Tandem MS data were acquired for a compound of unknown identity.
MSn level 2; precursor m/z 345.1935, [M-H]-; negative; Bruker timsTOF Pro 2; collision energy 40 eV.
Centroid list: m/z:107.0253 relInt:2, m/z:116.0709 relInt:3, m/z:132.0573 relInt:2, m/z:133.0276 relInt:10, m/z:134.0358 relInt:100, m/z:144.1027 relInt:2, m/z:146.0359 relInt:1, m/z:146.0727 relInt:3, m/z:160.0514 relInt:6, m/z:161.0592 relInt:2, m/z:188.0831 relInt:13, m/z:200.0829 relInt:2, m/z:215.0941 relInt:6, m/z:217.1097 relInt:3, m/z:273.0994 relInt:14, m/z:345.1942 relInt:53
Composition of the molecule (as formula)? C18H26N4O3. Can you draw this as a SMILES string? CCOC(C(=O)N1CCC(n2c(=O)[nH]c3cccnc32)CC1)C(C)C.
